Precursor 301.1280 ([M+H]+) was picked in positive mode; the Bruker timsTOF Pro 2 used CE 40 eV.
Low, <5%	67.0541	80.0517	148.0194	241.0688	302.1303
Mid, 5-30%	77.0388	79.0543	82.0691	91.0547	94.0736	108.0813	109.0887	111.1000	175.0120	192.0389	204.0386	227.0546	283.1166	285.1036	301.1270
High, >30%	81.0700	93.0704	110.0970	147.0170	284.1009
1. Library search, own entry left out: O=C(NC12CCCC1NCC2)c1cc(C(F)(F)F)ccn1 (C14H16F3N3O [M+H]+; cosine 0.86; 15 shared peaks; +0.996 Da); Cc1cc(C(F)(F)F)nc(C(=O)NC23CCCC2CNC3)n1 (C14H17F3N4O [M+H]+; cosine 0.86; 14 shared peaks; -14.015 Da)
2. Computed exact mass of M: 300.1198
3. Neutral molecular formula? C13H15F3N4O
4. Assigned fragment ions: 110.0970 C7H12N+; 93.0704 C7H9+; 81.0700 C6H9+
5. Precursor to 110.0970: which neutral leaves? C6H4F3N3O
6. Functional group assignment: amide, secondary amine, pyrrolidine, pyrimidine, trifluoromethyl
7. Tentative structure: N1CC2CCCC2(NC(=O)c2cc(C(F)(F)F)ncn2)C1
